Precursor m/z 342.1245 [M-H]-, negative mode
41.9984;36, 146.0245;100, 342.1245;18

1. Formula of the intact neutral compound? C21H17N3O2
2. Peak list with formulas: 146.0245 C8H4NO2-, 41.9984 CNO-
3. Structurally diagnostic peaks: 41.9984 = cyanate
4. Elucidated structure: N#Cc1ccc2[nH]cc(CCCCN3C(=O)c4ccccc4C3=O)c2c1
5. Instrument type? Orbitrap ID-X, MSn scans merged into one pseudo-MS2
6. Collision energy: NCE 20/40/45/60 merged
